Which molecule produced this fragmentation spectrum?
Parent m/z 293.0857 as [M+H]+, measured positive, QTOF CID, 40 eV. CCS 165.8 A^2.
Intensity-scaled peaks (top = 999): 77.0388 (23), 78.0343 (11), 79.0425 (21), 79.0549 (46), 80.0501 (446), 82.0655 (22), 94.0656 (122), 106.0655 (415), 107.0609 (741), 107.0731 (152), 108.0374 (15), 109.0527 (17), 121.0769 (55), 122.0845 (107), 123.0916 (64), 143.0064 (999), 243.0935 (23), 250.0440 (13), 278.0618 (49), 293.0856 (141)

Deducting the [M+H]+ adduct from the precursor gives 293.0857 - 1.0073 = 292.0784 Da.
Against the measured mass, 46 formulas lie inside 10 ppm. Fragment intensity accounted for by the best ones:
C10H11F3N4O3 +0.3 ppm, 99%
C11H15F2N2O3P -1.4 ppm, 99%
C15H14ClFN2O +1.9 ppm, 100%
C14H14FN2O2P +2.5 ppm, 100%
Fragment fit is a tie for C15H14ClFN2O and C14H14FN2O2P. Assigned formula C15H14ClFN2O (+1.9 ppm, RDBE 9).
Explaining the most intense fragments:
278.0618 C14H12ClFN2O+, loss of a methyl radical (CH3)
143.0064 C7H5ClF+, loss of C8H10N2O
123.0916 C7H11N2+, loss of C8H4ClFO
107.0731 C7H9N+, loss of C8H6ClFNO
107.0609 C6H7N2+, loss of C9H8ClFO
106.0655 C7H8N+, loss of C8H7ClFNO
94.0656 C6H8N+, loss of C9H7ClFNO
Each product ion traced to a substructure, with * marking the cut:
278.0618 *C(NC(=O)Cc1c(F)cccc1Cl)c1ccncc1
143.0064 *Cc1c(F)cccc1Cl
123.0916 *NC(C)c1ccncc1
107.0731 *C(C)c1ccncc1
Solution: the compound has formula C15H14ClFN2O and SMILES CC(NC(=O)Cc1c(F)cccc1Cl)c1ccncc1.
